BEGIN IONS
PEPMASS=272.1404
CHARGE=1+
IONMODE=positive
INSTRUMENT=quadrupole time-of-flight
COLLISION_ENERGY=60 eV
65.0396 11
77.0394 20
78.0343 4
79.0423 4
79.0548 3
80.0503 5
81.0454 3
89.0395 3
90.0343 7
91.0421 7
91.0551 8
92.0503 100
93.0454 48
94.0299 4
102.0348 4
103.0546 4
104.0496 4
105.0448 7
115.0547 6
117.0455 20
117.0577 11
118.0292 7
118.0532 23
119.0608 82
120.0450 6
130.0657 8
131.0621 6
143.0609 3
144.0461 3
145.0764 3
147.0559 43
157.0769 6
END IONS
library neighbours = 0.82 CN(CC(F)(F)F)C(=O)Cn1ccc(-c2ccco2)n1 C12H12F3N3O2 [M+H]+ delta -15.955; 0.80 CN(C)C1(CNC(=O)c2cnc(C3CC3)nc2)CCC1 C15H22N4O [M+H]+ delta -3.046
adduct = [M+H]+
formula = C15H17N3O2
fragments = 119.0608 C7H7N2+, 93.0454 C5H5N2+, 92.0503 C6H6N+
smiles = C=CCN(CC=C)C(=O)Cn1ccc(-c2ccco2)n1
name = 2-[3-(furan-2-yl)-1H-pyrazol-1-yl]-N,N-bis(prop-2-en-1-yl)acetamide
